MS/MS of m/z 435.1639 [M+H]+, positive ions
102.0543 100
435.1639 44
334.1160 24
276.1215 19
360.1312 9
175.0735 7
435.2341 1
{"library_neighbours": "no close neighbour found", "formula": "C21H21F3N4O3", "precursor_ion": "C21H22F3N4O3+", "groups": "amide; alcohol; aniline nitrogen; benzene ring; trifluoromethyl", "smiles": "Cc1nc2ccc(NCc3cccc(C(F)(F)F)c3)cc2n(CCNC(=O)CO)c1=O", "instrument": "Orbitrap ID-X", "collision_energy": "20% (normalized)"}
